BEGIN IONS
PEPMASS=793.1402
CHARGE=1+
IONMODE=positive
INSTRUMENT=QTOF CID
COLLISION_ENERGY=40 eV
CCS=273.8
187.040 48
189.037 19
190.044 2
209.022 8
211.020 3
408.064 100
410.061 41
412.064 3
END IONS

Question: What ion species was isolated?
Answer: [2M+Na]+
Question: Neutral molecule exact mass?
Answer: 385.0751
Question: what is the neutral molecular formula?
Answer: C17H20ClNO5S
Question: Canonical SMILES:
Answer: COc1cc(NS(=O)(=O)c2ccc(OC)c(C)c2C)c(OC)cc1Cl
